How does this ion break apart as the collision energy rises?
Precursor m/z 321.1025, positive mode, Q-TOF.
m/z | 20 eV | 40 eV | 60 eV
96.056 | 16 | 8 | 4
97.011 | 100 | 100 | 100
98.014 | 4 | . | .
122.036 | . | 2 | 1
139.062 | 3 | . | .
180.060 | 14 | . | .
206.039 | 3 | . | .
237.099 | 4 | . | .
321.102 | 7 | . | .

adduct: [M+H]+
fragments: 180.060 C8H10N3S+, 97.011 C5H5S+, 96.056 C4H6N3+
formula: C14H16N4O3S
smiles: O=C(Nc1ccnn1Cc1cccs1)NC1CC(C(=O)O)C1
